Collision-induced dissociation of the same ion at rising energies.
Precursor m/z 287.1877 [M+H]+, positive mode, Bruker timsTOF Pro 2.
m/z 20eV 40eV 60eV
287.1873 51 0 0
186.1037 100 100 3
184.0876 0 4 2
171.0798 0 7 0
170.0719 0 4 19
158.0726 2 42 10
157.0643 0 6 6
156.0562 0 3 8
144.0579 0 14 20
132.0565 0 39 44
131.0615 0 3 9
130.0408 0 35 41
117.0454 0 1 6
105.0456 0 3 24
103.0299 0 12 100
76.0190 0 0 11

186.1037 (C11H12N3+) is most intense at low collision energy but is overtaken by 103.0299 (C6H3N2+) at high collision energy.
formula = C16H22N4O
smiles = CC1CN(C2CCN(c3ccc(C#N)nc3)CC2)CCO1
